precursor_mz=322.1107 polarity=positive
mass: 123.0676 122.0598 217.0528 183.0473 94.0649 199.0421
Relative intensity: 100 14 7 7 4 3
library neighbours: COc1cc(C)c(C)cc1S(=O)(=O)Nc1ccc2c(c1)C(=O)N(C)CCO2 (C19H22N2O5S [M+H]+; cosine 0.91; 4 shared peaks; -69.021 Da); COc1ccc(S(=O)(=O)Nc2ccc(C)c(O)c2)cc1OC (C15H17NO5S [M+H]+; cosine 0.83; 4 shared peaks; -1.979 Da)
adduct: [M+H-H2O]+
formula: C16H21NO5S
smiles: CC(O)(CNS(=O)(=O)c1cc(C)c(C)cc1OC)c1ccco1
instrument: Orbitrap ID-X
collision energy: 20% (normalized)
